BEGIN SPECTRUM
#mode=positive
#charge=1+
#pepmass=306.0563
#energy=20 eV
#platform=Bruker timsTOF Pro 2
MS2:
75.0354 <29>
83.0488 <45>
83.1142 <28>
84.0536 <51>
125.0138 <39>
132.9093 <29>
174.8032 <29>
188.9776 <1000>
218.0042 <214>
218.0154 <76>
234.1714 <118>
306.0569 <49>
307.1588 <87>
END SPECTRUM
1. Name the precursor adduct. [M+H]+
2. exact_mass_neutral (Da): 305.0489
3. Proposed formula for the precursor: C12H17ClNO4S+
4. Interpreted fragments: 218.0042 C8H9ClNO2S+; 188.9776 C7H6ClO2S+; 125.0138 C7H6Cl+; 83.0488 C5H7O+
5. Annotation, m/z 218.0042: C8H9ClNO2S+
6. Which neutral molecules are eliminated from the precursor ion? C4H8O2 (C4H8O2) to 218.0042
7. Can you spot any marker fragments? 125.0138 = chlorobenzyl
8. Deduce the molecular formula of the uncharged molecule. C12H16ClNO4S
9. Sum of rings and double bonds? 5
10. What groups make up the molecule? alcohol, sulfonamide, benzene ring, aryl chloride
11. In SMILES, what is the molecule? Cc1ccc(S(=O)(=O)NCC2(CO)COC2)cc1Cl
